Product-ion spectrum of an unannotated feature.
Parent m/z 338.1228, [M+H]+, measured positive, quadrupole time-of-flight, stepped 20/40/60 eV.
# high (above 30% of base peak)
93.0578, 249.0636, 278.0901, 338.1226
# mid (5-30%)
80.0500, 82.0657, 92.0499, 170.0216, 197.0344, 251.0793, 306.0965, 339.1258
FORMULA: C15H14F3N5O
SMILES: [nH]1cc(C2CN(c3ccc(C#N)c(C(F)(F)F)c3)CC2OC)nn1
